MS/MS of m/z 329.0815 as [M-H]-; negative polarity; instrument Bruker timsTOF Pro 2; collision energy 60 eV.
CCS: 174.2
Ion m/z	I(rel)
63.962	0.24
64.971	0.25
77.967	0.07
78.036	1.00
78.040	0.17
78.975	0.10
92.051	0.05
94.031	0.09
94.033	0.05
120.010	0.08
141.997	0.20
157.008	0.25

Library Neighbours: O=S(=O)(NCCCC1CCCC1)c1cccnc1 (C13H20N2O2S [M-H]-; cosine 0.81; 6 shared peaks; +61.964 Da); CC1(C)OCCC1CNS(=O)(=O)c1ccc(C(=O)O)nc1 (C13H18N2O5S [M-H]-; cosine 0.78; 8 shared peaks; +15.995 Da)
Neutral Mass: 330.0886
Formula: C13H18N2O6S
Groups: carboxylic acid, sulfonamide, pyridine
Smiles: CC(COC1CCOC1)NS(=O)(=O)c1ccc(C(=O)O)nc1
